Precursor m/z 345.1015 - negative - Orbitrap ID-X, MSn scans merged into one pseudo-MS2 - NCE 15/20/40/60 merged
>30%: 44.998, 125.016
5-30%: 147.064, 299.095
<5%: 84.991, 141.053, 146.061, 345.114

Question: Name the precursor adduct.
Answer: [M+HCOO]-
Question: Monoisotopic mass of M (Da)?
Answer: 300.1029
Question: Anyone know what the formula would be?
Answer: C17H17ClN2O
Question: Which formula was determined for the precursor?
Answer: C18H18ClN2O3-
Question: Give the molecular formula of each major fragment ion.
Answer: 299.095 C17H16ClN2O-; 146.061 C9H8NO-; 125.016 C7H6Cl-
Question: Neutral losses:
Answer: CH2O2 (formic acid from the adduct) to 299.095
Question: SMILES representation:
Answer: O=C(Cc1ccc(Cl)cc1)NCc1cncc(C2CC2)c1
